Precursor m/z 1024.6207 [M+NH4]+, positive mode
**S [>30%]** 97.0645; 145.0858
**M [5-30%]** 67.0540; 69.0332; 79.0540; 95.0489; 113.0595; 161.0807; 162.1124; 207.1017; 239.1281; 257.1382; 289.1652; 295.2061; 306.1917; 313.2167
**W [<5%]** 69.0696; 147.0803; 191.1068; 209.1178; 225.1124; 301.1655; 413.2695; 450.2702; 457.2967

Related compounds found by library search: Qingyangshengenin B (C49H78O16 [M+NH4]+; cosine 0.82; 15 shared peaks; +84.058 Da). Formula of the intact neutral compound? C54H86O17. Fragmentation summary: 145.0858 C7H13O3+; 97.0645 C6H9O+; 95.0489 C6H7O+. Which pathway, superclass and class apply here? Terpenoids / Steroids / Pregnane steroids. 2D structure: CC=C(C)C(=O)OC1CC2C(CC=C3CC(OC4CC(OC)C(OC5CC(OC)C(OC6CC(OC)C(OC7CC(OC)C(O)C(C)O7)C(C)O6)C(C)O5)C(C)O4)CCC32C)C2(O)CCC(C(C)=O)C12C. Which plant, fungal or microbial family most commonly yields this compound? Apocynaceae. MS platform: Orbitrap ID-X. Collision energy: stepped or merged NCE 15/20/60.
